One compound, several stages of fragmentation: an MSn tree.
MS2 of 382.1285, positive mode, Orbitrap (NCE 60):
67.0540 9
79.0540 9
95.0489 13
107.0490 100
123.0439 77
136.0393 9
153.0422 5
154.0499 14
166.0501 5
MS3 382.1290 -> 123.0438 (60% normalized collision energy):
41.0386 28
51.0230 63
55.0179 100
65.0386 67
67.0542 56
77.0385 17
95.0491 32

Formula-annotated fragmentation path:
C21H20NO6+ -(C14H13NO4)-> C7H7O2+
- In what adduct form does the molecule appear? [M+H]+
- Predicted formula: C21H19NO6
- Tentative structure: c1cccc(CN(Cc2cc(O)ccc2O)c2ccc(O)c(C(=O)O)c2)c1O
- Compound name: Lavendustin A
